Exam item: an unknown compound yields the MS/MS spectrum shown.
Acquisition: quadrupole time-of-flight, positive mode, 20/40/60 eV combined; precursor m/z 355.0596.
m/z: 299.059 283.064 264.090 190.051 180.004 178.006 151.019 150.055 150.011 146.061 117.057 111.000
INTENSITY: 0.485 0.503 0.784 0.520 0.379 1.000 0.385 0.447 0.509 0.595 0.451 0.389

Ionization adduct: [M+H]+
From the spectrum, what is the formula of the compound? C17H11ClN4O3
Molecular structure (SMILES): O=C(Nc1ccc2c(c1)C(=O)OC2)c1cn(-c2cccc(Cl)c2)nn1
